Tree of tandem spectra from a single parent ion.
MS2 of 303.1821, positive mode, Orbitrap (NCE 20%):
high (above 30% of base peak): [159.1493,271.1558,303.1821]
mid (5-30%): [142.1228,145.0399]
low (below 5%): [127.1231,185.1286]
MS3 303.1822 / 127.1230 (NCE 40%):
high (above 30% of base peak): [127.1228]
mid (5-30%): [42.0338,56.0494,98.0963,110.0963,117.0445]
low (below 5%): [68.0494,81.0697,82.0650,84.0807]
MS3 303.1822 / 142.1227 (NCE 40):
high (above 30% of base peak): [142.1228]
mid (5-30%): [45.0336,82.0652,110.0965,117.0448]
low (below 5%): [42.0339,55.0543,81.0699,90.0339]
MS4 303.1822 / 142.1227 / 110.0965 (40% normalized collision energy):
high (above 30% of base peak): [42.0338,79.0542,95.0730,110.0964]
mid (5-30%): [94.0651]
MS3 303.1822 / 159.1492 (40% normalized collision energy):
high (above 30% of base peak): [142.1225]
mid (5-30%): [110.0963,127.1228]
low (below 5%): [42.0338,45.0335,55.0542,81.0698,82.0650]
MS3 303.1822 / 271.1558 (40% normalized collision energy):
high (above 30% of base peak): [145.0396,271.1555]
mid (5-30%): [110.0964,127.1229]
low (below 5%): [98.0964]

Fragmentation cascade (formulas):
C16H23N4O2+, minus C9H8N2O2 gives C7H15N2+
C16H23N4O2+, minus C8H7N3O gives C8H16NO+, minus CH4O gives C7H12N+
C16H23N4O2+, minus C8H4N2O gives C8H19N2O+
C16H23N4O2+, minus CH4O gives C15H19N4O+
{"adduct": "[M+H]+", "formula": "C16H22N4O2", "smiles": "N1CCC(CNC(=O)c2c[nH]c3ncccc23)(COC)CC1"}
